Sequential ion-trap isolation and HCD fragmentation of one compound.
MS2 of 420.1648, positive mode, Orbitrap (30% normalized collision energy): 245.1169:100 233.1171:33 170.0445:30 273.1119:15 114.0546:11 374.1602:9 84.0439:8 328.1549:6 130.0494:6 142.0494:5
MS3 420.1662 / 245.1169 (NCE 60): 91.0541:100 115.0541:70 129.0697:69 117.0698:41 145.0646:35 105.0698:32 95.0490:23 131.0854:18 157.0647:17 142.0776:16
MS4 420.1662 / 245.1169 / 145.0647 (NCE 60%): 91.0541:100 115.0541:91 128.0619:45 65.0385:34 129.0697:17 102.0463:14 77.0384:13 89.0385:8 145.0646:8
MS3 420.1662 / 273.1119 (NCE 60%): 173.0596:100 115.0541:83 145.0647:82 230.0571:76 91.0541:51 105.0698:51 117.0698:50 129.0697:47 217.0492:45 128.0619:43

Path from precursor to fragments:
C21H26NO8+, minus C6H9NO5 gives C15H17O3+, minus C5H8O2 gives C10H9O+
C21H26NO8+, minus C5H9NO4 gives C16H17O4+
adduct	[M+H]+
formula	C21H25NO8
name	EiM07-16978
smiles	CCCCc1cc(=O)oc2c(C)c(OCC(=O)NC(CCC(=O)O)C(=O)O)ccc12
